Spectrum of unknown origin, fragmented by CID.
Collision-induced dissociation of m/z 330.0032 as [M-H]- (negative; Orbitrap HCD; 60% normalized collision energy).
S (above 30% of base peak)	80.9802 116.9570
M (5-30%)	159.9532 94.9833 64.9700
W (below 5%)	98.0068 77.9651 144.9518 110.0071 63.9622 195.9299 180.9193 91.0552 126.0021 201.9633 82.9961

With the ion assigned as [M-H]-, the free molecule has mass 330.0032 + 1.0073 = 331.0105.
Taking C13H14ClNO3S2 from the 47 candidates at 5 ppm (+0.3 ppm error, RDBE 7).
Reading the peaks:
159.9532 C4H2NO2S2-, loss of C9H11ClO
116.9570 C4H2ClS-, loss of C9H11NO3S
80.9802 C4HS-, loss of C9H12ClNO3S
77.9651 NO2S-, loss of C13H13ClOS
64.9700 HO2S-, loss of C13H12ClNOS
Identified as O=S(=O)(NCC(O)Cc1ccccc1)c1ccc(Cl)s1 (molecular formula C13H14ClNO3S2).
